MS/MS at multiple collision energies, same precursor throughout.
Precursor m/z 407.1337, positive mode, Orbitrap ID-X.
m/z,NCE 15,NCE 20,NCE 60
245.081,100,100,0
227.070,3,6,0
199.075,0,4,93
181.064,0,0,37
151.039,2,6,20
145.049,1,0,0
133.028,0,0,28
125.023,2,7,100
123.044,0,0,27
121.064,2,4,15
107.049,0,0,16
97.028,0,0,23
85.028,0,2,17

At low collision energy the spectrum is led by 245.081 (C14H13O4+); at high energy, 125.023 (C6H5O3+) takes over.
What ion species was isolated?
[M+H]+
Interpreted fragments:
245.081 C14H13O4+; 199.075 C13H11O2+; 181.064 C13H9O+; 151.039 C8H7O3+; 133.028 C8H5O2+; 125.023 C6H5O3+; 123.044 C7H7O2+; 121.064 C8H9O+
Best-fit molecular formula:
C20H22O9
Chemotaxonomic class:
Stilbenes / Stilbene glycosides
Connectivity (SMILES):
OCC1OC(Oc2c(O)cc(O)cc2C=Cc2ccc(O)cc2)C(O)C(O)C1O
